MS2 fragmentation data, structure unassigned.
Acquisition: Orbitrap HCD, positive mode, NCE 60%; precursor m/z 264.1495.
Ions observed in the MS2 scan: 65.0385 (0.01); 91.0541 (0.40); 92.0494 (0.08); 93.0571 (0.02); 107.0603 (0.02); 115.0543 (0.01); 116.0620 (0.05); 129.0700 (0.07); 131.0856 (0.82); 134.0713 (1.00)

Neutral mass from [M+H]+: 264.1495 - 1.0073 = 263.1422 Da.
5 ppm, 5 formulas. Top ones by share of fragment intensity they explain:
C17H17N3 -0.1 ppm, 100%
C7H15F2N9 +1.4 ppm, 59%
C14H18FN3O -4.4 ppm, 100%
Equal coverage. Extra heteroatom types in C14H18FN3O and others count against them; C17H17N3 stands (-0.1 ppm, RDBE 11).
Assign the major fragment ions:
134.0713 C7H8N3+, loss of C10H10
131.0856 C10H11+, loss of C7H7N3
129.0700 C10H9+, loss of C7H9N3
116.0620 C9H8+, loss of C8H10N3
91.0541 C7H7+, loss of C10H11N3; benzyl/tropylium
Matched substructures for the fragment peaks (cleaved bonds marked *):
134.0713 *Nc1nc2ccccc2[nH]1
131.0856 *C1CCCc2ccccc21
129.0700 *C1CCCc2ccccc21
116.0620 *CCCc1ccccc1*
Is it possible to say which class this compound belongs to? Benzenoids > Tetralins
Our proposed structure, c1ccc2c(c1)CCCC2Nc1nc2ccccc2[nH]1, matches the formula C17H17N3.
Chiral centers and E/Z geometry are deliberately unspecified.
